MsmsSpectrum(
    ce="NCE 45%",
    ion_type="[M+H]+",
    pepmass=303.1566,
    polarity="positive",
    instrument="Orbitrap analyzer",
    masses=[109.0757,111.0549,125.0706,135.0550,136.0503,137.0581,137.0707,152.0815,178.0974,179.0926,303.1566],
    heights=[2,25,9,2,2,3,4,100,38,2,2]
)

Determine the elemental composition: C14H18N6O2
Resolved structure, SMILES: Cn1ccnc(N2CCN(c3cc(OC)ncn3)CC2)c1=O
